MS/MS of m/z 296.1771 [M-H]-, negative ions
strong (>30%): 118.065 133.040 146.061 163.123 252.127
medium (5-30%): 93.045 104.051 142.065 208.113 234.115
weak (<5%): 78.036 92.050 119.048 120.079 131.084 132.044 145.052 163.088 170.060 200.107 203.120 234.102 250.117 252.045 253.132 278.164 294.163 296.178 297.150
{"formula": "C18H23N3O", "smiles": "Cc1cc(CN(C)C)ccc1NC(=O)CCc1ccncc1", "instrument": "Bruker timsTOF Pro 2", "collision_energy": "40 eV", "ccs": "183.4"}
